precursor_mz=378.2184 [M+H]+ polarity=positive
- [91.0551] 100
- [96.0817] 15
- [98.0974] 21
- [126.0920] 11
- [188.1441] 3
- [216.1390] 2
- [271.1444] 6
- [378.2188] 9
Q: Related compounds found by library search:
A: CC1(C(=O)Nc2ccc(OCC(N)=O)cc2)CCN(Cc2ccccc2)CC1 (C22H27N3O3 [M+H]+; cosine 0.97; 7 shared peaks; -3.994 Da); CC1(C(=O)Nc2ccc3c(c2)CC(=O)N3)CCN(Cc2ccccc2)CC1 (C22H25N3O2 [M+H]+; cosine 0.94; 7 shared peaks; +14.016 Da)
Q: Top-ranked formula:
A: C23H27N3O2
Q: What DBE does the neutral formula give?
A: 12
Q: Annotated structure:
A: CC1(C(=O)Nc2ccc3c(c2)NC(=O)CC3)CCN(Cc2ccccc2)CC1
Q: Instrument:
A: Bruker timsTOF Pro 2
Q: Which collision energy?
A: 40 eV
Q: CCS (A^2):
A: 207.6
